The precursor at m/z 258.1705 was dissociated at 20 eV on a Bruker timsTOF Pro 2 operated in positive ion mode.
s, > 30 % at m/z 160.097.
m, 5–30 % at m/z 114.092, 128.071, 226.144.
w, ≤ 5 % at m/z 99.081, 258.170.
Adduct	[M+H]+
Formula	C13H23NO4
Smiles	COCC1(C(=O)O)CCCN1C(=O)CC(C)(C)C
